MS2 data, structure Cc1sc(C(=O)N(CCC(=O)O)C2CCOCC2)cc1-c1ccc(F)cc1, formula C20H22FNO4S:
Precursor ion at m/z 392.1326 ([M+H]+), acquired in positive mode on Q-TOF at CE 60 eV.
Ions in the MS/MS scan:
219.0283 100
191.0326 7
190.0251 4
171.0268 6
147.0612 95
146.0534 10
133.0450 3
127.0551 6
